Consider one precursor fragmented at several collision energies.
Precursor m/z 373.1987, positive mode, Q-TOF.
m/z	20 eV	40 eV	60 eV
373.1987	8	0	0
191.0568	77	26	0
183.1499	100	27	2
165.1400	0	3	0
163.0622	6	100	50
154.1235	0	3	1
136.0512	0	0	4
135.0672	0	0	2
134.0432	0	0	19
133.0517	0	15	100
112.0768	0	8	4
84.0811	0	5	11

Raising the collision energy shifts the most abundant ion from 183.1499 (C10H19N2O+) to 133.0517 (C6H5N4+).
Ion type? [M+H]+. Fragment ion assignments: 191.0568 C8H7N4O2+, 183.1499 C10H19N2O+, 163.0622 C7H7N4O+, 133.0517 C6H5N4+, 84.0811 C5H10N+. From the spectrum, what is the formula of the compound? C18H24N6O3. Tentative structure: Cn1ncc2c(=O)n(CC(=O)N3CCCC(C(=O)NCC4CC4)C3)cnc21.
